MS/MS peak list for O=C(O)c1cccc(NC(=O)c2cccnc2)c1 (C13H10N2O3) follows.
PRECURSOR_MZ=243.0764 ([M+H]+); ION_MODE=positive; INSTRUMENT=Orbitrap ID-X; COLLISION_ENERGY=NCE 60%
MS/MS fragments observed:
+++ >30%: [78.0335 [C5H4N+]; 80.0491 [C5H6N+]; 106.0284 [C6H4NO+]]
++ 5-30%: [53.0383; 65.0382; 79.0413 [C5H5N+]; 96.0440; 170.0599]
